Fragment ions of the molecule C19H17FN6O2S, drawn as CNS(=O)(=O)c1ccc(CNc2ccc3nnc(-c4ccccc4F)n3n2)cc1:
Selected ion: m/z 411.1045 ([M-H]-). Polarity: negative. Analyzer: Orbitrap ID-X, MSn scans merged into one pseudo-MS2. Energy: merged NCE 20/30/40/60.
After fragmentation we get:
strong (>30%): 213.0579 [C11H6FN4-]
medium (5-30%): 64.0191 133.0771 134.0411 165.0457 186.0471
weak (<5%): 185.0519 411.1049 [C19H16FN6O2S-]
